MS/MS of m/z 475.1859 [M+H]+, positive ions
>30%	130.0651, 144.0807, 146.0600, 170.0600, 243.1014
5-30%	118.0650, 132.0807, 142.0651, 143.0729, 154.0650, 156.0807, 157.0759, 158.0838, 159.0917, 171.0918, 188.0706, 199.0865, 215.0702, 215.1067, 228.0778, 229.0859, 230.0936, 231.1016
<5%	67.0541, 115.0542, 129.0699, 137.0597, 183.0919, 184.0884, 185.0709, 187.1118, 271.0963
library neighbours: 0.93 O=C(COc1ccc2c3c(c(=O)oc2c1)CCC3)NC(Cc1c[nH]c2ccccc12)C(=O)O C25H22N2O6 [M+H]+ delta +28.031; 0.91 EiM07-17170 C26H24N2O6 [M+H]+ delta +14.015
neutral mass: 474.1791
formula: C27H26N2O6
precursor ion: C27H27N2O6+
class: Organic acids and derivatives > Carboxylic acids and derivatives
smiles: C1CCc2c(c(=O)oc3cc(C)cc(OCC(=O)NC(Cc4c[nH]c5ccccc45)C(=O)O)c23)C1
name: EiM07-17269
instrument: Orbitrap ID-X
collision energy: 60% (normalized)
